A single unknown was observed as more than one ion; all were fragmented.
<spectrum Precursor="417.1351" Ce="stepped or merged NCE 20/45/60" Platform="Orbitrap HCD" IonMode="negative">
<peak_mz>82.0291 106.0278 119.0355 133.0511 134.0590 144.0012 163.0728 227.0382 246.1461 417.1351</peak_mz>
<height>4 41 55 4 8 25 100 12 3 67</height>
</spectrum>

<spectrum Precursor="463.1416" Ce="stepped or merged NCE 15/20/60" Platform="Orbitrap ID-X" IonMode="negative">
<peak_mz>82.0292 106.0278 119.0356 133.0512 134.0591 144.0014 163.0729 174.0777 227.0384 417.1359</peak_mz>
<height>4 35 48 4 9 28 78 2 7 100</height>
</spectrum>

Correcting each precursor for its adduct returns 418.1424 from 417.1351 as [M-H]-; 418.1434 from 463.1416 as [M+HCOO]-.
FORMULA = C18H20ClFN8O
FRAGMENTS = from the [M+HCOO]- precursor, 417.1359 C18H19ClFN8O-; 119.0356 C5H3N4-; 82.0292 C4H4NO-
SMILES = CCn1nnc2c(N3CCN(CC(=O)Nc4ccc(F)c(Cl)c4)CC3)ncnc21
